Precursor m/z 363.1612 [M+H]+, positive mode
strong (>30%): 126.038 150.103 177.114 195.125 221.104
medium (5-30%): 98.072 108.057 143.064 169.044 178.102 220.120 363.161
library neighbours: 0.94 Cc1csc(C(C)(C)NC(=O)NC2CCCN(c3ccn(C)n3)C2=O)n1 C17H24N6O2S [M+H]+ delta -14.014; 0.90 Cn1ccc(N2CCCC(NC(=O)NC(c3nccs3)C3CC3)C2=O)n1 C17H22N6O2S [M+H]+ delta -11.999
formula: C16H22N6O2S
smiles: Cc1csc(C(C)NC(=O)NC2CCCN(c3ccn(C)n3)C2=O)n1
instrument: Bruker timsTOF Pro 2
collision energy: stepped 20/40/60 eV
ccs: 185.1
